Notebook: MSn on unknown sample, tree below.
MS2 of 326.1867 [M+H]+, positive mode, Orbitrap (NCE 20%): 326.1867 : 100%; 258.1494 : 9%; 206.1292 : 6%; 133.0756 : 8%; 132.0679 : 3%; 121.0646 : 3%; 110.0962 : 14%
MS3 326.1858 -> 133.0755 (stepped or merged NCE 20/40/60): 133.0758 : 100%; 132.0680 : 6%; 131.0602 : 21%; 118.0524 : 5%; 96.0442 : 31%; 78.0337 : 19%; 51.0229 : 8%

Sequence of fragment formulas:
C19H24N3O2+ -(C11H15NO2)-> C8H9N2+
1. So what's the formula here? C19H23N3O2
2. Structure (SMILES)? c1(N2CC(NC(=O)COc3ccc(C(C)C)cc3)C2)ccccn1
3. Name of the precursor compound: 2-[4-(propan-2-yl)phenoxy]-N-[1-(pyridin-2-yl)azetidin-3-yl]acetamide
